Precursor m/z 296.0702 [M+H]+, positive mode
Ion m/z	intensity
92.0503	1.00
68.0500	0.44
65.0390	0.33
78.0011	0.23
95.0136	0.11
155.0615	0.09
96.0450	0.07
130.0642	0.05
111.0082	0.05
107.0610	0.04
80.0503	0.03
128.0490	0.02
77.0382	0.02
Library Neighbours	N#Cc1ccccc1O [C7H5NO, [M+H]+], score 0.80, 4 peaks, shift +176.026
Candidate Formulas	C12H13N3O4S (+0.8 ppm), C11H11FN5O2P (-1.7 ppm), C10H15FNO6P (+2.8 ppm), C15H12F3NS (-4.5 ppm), C14H15Cl2N3 (-4.7 ppm); 51 CHNOPSFCl formulas within 10 ppm
Formula	C12H13N3O4S
Fragments	155.0615 C10H7N2+, 107.0610 C6H7N2+, 96.0450 C5H6NO+, 95.0136 C5H3O2+, 92.0503 C6H6N+, 78.0011 CH4NOS+, 68.0500 C4H6N+
Smiles	CNS(=O)(=O)c1ccc(C(=O)NCc2ccccn2)o1
Name	5-(methylsulfamoyl)-N-[(pyridin-2-yl)methyl]furan-2-carboxamide
Instrument	Bruker timsTOF Pro 2
Collision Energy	60 eV
Ccs	170.3
